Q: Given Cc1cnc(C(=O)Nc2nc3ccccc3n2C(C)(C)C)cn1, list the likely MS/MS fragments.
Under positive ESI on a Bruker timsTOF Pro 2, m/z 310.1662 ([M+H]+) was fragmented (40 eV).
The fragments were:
mass/charge,RelativeIntensity
93.0452,921
95.0610,402
111.0558,31
121.0402,235
134.0716,25
135.0559,77
160.0513,999
236.0941,367
254.1047,496
CCS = 172.3
